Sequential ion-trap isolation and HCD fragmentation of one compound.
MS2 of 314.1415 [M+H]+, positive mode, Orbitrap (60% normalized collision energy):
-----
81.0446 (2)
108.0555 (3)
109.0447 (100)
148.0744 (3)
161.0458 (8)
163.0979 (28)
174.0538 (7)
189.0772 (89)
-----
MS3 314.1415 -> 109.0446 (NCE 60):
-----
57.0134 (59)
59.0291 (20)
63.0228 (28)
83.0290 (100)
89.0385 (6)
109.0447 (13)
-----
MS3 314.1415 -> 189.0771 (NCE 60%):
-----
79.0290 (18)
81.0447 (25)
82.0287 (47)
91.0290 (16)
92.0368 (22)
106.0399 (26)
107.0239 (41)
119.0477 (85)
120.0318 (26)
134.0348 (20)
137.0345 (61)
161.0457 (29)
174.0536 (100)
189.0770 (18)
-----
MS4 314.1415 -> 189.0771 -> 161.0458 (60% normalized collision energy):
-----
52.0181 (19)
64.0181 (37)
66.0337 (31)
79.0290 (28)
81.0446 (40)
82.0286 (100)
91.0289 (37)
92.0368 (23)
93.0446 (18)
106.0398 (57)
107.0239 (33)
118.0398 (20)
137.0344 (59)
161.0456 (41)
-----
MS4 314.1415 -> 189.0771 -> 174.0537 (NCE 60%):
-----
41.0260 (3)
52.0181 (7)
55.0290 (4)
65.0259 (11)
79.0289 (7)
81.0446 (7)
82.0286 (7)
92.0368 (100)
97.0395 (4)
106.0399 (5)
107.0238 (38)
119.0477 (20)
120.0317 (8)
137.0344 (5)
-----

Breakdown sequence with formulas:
C16H17FN5O+ -(C9H11N5O)-> C7H6F+
C16H17FN5O+ -(C7H8FN)-> C9H9N4O+ -(C2H4)-> C7H5N4O+
C16H17FN5O+ -(C7H8FN)-> C9H9N4O+ -(CH3)-> C8H6N4O+
formula: C16H16FN5O
name: 3-{2-ETHYL-[1,2,4]TRIAZOLO[1,5-A]PYRIDIN-8-YL}-1-[(4-FLUOROPHENYL)METHYL]UREA
smiles: CCc1nc2c(NC(=O)NCc3ccc(F)cc3)cccn2n1
